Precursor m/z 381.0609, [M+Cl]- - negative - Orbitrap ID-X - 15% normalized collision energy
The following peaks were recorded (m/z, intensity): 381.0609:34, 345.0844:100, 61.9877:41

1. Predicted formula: C18H13F3N2O2
2. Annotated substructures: amide, benzene ring, pyridine, furan, trifluoromethyl
3. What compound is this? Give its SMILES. O=C(NCc1ccc(-c2ccco2)nc1)c1cccc(C(F)(F)F)c1
